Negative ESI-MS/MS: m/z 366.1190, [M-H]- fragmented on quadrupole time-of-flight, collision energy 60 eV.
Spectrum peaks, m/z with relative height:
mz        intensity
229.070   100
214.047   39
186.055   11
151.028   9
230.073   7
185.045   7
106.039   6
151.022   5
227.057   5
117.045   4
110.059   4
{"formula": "C16H16F3N5O2", "smiles": "Cc1nc2nc(C(F)(F)F)nn2c(C)c1CC(=O)N(C)Cc1ccco1"}
